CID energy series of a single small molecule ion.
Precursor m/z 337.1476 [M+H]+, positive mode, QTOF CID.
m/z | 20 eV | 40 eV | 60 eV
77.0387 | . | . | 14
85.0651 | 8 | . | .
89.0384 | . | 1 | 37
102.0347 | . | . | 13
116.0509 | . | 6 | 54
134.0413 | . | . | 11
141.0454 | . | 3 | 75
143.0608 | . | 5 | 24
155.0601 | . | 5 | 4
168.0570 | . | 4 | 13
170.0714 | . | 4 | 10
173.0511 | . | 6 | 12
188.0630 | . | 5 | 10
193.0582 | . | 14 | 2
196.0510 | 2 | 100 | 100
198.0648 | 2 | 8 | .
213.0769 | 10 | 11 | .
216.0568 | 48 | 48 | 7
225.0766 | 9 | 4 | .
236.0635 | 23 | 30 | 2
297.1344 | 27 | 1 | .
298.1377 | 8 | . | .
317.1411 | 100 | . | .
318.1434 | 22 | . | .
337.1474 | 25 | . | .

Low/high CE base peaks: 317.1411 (C16H18FN4O2+) / 196.0510 (C11H6N3O+).
- Write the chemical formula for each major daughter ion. 317.1411 C16H18FN4O2+; 297.1344 C16H17N4O2+; 236.0635 C11H8F2N3O+; 216.0568 C11H7FN3O+; 213.0769 C11H9N4O+; 196.0510 C11H6N3O+; 193.0582 C10H7F2N2+; 173.0511 C10H6FN2+
- Anyone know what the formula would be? C16H18F2N4O2
- Identify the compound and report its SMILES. CCOC1CN(C(=O)Nc2cnn(-c3ccccc3)c2C(F)F)C1
